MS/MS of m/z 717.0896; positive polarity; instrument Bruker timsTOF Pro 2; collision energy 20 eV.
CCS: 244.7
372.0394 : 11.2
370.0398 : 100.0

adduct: [2M+Na]+
formula: C13H17NO6S2
